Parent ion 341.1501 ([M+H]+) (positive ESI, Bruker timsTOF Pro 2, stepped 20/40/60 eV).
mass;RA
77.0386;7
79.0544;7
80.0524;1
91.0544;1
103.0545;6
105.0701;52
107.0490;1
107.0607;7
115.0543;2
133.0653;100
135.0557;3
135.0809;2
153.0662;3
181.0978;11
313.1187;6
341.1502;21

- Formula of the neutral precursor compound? C19H20N2O4
- Precursor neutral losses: C2H4 (ethylene) to 313.1187
- What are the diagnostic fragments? 77.0386 = phenyl
- Putative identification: ethyl N-[4-(3,4-dihydro-2H-1-benzopyran-4-amido)phenyl]carbamate
- What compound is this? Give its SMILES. CCOC(=O)Nc1ccc(NC(=O)C2CCOc3ccccc32)cc1
